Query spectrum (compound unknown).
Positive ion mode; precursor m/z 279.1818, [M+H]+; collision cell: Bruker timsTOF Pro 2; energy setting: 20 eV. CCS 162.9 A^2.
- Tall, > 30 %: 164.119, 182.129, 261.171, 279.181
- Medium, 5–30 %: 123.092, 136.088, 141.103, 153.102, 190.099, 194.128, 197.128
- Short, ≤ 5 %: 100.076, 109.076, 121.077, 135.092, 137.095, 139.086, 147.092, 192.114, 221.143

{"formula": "C14H22N4O2", "rdbe": "6", "groups": "amide, secondary amine, morpholine, pyrazole", "smiles": "Cn1cc(C2(C)CN(C(=O)CNC3CC3)CCO2)cn1"}
